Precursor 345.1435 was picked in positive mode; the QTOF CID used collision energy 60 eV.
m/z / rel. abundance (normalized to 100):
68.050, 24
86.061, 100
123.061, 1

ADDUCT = [M+H]+
FORMULA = C16H19F3N2O3
PRECURSOR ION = C16H20F3N2O3+
FRAGMENTS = 86.061 C4H8NO+, 68.050 C4H6N+
RDBE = 7
SMILES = FC(F)(F)C(NC(=O)C1CC(O)CN1C(C)=O)c1cccc(C)c1
